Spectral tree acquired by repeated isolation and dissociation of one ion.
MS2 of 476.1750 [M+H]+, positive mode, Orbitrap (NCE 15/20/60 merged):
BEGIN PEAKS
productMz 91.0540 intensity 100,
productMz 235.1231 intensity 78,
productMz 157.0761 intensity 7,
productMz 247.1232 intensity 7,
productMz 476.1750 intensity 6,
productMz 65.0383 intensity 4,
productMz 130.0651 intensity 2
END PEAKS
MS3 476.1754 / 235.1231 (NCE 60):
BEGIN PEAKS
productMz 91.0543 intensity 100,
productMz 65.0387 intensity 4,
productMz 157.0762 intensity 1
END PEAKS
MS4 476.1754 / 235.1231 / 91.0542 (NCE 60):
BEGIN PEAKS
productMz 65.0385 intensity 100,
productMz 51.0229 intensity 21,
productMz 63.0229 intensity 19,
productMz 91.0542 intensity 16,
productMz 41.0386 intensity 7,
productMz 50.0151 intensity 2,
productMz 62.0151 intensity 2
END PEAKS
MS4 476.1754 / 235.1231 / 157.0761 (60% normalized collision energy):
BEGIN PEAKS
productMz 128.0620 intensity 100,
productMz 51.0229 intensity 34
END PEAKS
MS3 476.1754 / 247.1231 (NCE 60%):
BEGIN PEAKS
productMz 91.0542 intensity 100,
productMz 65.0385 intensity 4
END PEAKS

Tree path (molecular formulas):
C25H26N5O3S+, minus C9H11N3O3S gives C16H15N2+, minus C9H8N2 gives C7H7+
C25H26N5O3S+, minus C9H11N3O3S gives C16H15N2+, minus C6H6 gives C10H9N2+
C25H26N5O3S+, minus C8H11N3O3S gives C17H15N2+
1. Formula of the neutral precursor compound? C25H25N5O3S
2. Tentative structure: NS(=O)(=O)c1cccc(CNC(=O)NCc2cn(Cc3ccccc3)nc2-c2ccccc2)c1
